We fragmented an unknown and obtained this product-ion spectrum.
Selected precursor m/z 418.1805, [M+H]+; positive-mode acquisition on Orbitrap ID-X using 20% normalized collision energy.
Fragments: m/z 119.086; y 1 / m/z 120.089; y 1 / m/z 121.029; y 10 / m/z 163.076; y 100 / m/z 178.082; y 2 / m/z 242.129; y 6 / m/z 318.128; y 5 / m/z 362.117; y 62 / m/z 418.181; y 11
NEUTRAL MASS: 417.1722
PRECURSOR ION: C21H28N3O4S+
FRAGMENTS: 362.117 C17H20N3O4S+; 163.076 C10H11O2+; 121.029 C7H5O2+
NEUTRAL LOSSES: C4H8 (butene) to 362.117
FORMULA: C21H27N3O4S
RDBE: 10
GROUPS: amide, carbamate, benzene ring, thiazole
SMILES: C(=O)(Nc1nc2c(s1)CN(C(=O)OC(C)(C)C)CC2)c1ccc(OC(C)C)cc1
NAME: autogramin-2
